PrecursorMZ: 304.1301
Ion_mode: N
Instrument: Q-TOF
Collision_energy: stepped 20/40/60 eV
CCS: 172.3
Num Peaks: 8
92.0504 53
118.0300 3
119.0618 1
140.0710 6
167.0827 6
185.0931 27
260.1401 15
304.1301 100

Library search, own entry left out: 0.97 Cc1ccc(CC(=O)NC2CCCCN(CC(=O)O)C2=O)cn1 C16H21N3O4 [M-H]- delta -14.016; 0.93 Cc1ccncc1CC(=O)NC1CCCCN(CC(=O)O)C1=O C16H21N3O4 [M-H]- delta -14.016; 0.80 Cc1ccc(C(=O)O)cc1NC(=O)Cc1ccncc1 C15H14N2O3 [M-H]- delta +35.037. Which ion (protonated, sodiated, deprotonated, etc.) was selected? [M-H]-. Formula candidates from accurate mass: C15H19N3O4 (-0.6 ppm), C10H22F3N3O2S (-3.6 ppm), C11H15N9O2 (+8.2 ppm); 27 CHNOPSFCl formulas within 10 ppm. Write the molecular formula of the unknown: C15H19N3O4. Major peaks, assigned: 260.1401 C14H18N3O2-, 185.0931 C8H13N2O3-, 167.0827 C8H11N2O2-, 140.0710 C7H10NO2-, 118.0300 C7H4NO-, 92.0504 C6H6N-. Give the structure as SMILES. O=C(O)CN1CCCCC(NC(=O)Cc2cccnc2)C1=O.
